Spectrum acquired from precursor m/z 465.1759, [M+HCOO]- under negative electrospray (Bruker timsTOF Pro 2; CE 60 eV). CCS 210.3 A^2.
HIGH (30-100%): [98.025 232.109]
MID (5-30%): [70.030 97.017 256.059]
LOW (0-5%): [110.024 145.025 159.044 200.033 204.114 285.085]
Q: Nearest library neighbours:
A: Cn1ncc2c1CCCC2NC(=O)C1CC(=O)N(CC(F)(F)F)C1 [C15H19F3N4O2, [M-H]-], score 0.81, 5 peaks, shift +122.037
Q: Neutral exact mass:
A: 420.1773
Q: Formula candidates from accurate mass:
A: C21H23F3N4O2 (+0.9 ppm), C18H27F3N4O2S (-7.1 ppm), C12H27ClF2N8O4 (-8.3 ppm); 155 CHNOPSFCl formulas within 10 ppm
Q: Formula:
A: C21H23F3N4O2
Q: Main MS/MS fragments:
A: 256.059 C12H9F3NO2-; 232.109 C12H14N3O2-; 159.044 C8H6F3-; 98.025 C4H4NO2-; 70.030 C3H4NO-
Q: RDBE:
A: 11
Q: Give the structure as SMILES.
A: Cn1ncc2c1CCCC2NC(=O)C1CC(=O)N(Cc2cccc(C(F)(F)F)c2)C1
